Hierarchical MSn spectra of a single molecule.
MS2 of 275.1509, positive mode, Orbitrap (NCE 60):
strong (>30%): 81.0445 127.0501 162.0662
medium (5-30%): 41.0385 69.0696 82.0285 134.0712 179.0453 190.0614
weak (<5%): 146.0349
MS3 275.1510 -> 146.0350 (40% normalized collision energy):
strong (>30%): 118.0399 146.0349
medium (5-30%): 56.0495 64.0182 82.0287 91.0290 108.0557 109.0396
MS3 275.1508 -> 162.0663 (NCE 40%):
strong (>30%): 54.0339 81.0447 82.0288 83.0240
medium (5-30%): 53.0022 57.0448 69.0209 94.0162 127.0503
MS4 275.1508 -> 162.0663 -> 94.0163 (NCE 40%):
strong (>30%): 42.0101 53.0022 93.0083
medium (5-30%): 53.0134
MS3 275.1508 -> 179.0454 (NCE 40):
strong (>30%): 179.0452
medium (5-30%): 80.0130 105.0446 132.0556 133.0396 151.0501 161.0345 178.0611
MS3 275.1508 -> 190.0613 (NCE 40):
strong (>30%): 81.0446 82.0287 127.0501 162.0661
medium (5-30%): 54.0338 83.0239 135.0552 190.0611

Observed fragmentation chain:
C14H19N4O2+ -(C7H15NO)-> C7H4N3O+
C14H19N4O2+ -(C6H11NO)-> C8H8N3O+
C14H19N4O2+ -(C5H11N)-> C9H8N3O2+
ADDUCT: [M+H]+
FORMULA: C14H18N4O2
SMILES: COc1ccc2nc(C)c(C(=O)N3CCCCC3)n2n1
